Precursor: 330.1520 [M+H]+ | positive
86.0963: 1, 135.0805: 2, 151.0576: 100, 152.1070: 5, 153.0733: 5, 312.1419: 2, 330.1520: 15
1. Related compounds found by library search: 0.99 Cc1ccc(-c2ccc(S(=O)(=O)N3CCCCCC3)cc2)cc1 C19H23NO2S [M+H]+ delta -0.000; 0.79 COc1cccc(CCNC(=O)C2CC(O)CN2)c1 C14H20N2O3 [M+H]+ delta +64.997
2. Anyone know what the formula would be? C19H23NO2S
3. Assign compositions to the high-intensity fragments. 153.0733 C9H13S+, 152.1070 C9H14NO+, 151.0576 C9H11S+
4. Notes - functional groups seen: amide; methoxy; benzene ring; thiophene
5. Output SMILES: C1CCC(C(=O)NCCc2cccc(OC)c2)(c2cccs2)C1
6. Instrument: Orbitrap ID-X
7. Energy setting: 20% (normalized)
